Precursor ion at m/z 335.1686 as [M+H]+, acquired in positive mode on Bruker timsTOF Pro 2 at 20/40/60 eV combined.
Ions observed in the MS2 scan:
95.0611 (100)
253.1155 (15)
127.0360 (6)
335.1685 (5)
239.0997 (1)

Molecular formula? C17H20F2N4O
Structure, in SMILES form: Cn1nccc1CNC1CCCN(Cc2ccc(F)cc2F)C1=O
